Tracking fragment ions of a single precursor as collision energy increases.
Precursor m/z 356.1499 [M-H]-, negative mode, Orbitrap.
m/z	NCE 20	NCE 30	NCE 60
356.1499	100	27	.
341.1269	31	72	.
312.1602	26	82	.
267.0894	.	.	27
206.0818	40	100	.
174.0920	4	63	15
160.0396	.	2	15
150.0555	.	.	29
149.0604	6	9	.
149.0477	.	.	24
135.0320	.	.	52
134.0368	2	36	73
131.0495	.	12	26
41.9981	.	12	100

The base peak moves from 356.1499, C20H22NO5-, at the lowest energy to 41.9981, CNO-, at the highest.
Neutral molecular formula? C20H23NO5. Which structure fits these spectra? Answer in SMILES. COc1ccc(OC)c(C(C)NC(=O)CCc2ccc(C(=O)O)cc2)c1.
